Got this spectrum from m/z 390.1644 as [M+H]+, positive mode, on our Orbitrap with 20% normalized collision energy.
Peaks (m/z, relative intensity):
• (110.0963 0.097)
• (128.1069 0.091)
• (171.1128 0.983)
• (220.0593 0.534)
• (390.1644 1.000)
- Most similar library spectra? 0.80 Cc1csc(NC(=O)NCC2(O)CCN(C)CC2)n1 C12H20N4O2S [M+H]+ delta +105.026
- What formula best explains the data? C20H24FN3O2S
- Major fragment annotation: 220.0593 C12H11FNS+, 171.1128 C8H15N2O2+, 128.1069 C7H14NO+, 110.0963 C7H12N+
- Substructure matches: tertiary amine; carbamate; benzene ring; piperidine; thiazole; aryl fluoride
- Exam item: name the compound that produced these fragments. Ibiglustat
- Can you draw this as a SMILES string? N(C(=O)OC1CN2CCC1CC2)C(C)(C)c1csc(-c2ccc(F)cc2)n1
